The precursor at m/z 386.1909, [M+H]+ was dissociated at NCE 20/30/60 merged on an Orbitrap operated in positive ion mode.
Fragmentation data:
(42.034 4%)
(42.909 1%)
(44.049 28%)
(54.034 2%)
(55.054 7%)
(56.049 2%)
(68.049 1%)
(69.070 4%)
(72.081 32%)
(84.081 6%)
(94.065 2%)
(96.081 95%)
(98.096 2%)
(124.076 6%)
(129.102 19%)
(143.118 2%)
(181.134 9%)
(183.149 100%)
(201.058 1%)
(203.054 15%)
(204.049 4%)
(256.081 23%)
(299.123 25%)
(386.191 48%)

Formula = C16H22F3N7O
Smiles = CCCNC(=O)CN1CCC(Nc2cc(C(F)(F)F)nc3ncnn23)CC1
